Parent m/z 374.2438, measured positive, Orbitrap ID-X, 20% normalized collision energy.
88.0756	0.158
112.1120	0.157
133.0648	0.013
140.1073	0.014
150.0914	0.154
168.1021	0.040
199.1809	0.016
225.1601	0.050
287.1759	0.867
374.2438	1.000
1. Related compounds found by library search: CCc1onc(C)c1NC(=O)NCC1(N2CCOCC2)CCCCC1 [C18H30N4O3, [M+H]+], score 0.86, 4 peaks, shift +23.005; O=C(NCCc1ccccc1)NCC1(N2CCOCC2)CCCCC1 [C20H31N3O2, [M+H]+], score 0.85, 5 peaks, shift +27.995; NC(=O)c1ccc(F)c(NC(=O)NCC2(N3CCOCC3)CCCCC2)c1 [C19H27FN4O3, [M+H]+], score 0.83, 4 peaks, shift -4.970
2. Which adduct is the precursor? [M+H]+
3. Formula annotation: C21H31N3O3
4. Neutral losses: C4H9NO (morpholine) to 287.1759
5. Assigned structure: O=C(NCC1(N2CCOCC2)CCCCC1)NC1COc2ccccc2C1
